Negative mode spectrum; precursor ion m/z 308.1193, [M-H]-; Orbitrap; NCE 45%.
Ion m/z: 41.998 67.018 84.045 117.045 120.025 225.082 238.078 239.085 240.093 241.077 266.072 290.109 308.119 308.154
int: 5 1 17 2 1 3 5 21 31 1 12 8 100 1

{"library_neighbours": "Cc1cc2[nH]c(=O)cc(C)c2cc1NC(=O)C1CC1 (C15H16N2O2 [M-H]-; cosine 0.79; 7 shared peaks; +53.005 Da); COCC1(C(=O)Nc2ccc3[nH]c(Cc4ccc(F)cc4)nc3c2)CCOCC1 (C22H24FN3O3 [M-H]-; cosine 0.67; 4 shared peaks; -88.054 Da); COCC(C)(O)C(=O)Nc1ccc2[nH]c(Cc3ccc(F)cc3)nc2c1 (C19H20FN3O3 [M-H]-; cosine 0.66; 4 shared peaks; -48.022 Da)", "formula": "C18H16FN3O", "precursor_ion": "C18H15FN3O-", "class": "Organoheterocyclic compounds > Azoles > Imidazoles", "smiles": "c1c(C)ccn2c(NC(=O)C3CC3)c(-c3ccc(F)cc3)nc12"}
